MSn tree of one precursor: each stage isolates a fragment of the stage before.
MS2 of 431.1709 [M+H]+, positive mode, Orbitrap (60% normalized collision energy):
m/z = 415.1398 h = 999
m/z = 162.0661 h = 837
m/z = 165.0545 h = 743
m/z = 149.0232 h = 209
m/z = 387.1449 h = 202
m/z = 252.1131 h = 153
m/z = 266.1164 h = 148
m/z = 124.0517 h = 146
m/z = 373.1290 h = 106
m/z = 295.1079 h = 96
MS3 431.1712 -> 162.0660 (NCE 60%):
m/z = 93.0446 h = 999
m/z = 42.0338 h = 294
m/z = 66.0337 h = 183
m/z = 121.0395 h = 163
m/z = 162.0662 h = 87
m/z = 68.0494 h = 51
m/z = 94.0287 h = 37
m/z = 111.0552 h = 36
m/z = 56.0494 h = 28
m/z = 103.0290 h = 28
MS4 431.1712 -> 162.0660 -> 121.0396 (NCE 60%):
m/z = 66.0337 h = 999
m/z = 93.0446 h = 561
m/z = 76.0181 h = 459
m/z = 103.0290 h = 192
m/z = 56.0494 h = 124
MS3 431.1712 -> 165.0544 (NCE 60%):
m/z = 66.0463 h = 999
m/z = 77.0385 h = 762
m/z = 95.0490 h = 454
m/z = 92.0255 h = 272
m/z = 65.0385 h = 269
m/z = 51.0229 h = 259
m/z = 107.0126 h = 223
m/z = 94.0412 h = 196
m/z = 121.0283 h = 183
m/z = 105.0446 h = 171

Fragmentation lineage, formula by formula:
C24H23N4O4+ -(C16H15NO3)-> C8H8N3O+ -(C2H3N)-> C6H5N2O+
C24H23N4O4+ -(C15H14N4O)-> C9H9O3+
Suggest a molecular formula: C24H22N4O4. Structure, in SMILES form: COc1ccc(C(=O)Nc2ccc(-n3c(C)nc4ncccc4c3=O)cc2C)cc1OC.
